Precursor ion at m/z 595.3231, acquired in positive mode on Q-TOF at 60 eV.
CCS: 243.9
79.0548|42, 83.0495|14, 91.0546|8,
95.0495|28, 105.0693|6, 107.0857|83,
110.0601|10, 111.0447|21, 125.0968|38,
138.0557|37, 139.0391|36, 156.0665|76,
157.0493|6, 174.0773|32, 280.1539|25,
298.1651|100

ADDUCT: [2M+H]+
NEUTRAL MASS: 297.1576
FORMULA: C15H23NO5
SMILES: O=C(NC1CCCC2OCCC12)C1=CC(O)C(O)C(O)C1
